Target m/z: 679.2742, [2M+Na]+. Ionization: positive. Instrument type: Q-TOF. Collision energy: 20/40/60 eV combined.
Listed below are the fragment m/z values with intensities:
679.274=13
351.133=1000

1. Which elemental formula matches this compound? C18H20N2O4
2. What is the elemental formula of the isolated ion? C36H40N4NaO8+
